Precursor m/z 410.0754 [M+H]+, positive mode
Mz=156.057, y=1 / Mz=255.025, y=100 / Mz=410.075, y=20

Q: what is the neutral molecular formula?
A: C18H20ClN3O2S2
Q: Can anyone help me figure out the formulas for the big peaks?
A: 255.025 C10H11N2O2S2+
Q: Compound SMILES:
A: Cc1cc(-c2c(C)sc(C)c2S(=O)(=O)NCCc2ccc(Cl)cc2)n[nH]1
Q: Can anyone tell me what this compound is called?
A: N-[2-(4-CHLOROPHENYL)ETHYL]-2,5-DIMETHYL-4-(3-METHYL-1H-PYRAZOL-5-YL)THIOPHENE-3-SULFONAMIDE
Q: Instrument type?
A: Orbitrap ID-X
Q: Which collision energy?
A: NCE 20
